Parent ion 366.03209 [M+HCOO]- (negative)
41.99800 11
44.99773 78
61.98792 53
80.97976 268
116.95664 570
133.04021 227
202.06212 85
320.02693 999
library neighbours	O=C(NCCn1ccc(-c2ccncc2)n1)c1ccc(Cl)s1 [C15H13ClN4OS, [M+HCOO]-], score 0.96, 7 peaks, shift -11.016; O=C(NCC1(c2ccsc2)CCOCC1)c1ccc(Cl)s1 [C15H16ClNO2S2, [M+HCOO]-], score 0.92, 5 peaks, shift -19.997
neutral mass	321.0339
candidate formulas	C14H12ClN3O2S (0.0 ppm), C13H12N3O3PS (+0.6 ppm), C10H10F2N3O5P (+4.0 ppm); 40 CHNOPSFCl formulas within 5 ppm
formula	C14H12ClN3O2S
fragments	320.02693 C14H11ClN3O2S-; 202.06212 C10H8N3O2-; 133.04021 C7H5N2O-; 116.95664 C4H2ClS-; 80.97976 C4HS-
smiles	O=C(NCCn1cc(-c2ccoc2)cn1)c1ccc(Cl)s1
instrument	Orbitrap ID-X
collision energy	merged NCE 15/20/60
